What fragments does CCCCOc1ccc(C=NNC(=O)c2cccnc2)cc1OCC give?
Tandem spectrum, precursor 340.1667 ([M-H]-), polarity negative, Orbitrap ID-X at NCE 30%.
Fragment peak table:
peak_mz            relative abundance Ion
--------------------------------------------------------
162.055            1.00               C9H8NO2-
283.095            0.74               C15H13N3O3-
340.166            0.33               C19H22N3O3-
121.040            0.11               C6H5N2O-
254.056            0.10               C13H8N3O3-
134.024            0.08
133.016            0.06
255.089            0.05
226.050            0.03
122.024            0.03
